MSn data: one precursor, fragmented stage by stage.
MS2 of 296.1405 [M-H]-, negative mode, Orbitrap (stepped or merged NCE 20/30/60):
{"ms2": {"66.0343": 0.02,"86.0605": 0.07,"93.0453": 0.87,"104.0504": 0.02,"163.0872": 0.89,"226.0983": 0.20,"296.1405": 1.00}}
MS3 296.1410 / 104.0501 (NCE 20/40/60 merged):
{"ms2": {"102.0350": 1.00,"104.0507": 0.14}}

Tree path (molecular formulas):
C17H18N3O2-, minus C10H12N2O2 gives C7H6N-
Which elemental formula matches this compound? C17H19N3O2
Give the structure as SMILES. CC(C)C(=O)Nc1cc(C(=O)NCc2ccccc2)ccn1
